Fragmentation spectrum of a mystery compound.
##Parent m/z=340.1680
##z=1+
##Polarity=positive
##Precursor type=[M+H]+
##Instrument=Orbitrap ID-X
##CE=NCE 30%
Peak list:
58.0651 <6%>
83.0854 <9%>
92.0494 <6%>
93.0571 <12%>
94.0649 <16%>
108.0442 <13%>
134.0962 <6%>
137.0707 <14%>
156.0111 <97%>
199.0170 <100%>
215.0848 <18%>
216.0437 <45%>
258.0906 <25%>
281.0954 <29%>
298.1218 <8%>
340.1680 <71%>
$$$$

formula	C16H25N3O3S
smiles	CC(C)NS(=O)(=O)c1ccc(NC(=O)NC2CCCCC2)cc1
